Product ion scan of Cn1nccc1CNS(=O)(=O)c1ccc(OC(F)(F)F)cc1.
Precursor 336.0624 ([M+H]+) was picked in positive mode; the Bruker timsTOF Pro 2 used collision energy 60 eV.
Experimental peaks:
  95.061  100
  110.072  67 "C5H8N3+"
  95.030  38
  83.061  36 "C4H7N2+"
  96.057  36
  81.045  18
  82.053  13 "C4H6N2+"
  75.024  8
  161.021  5 "C7H4F3O+"
  93.045  5
  189.027  3
  123.036  3
  68.050  3
  66.035  3
  69.045  3 "C3H5N2+"
  74.015  3
Ion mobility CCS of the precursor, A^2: 174.2
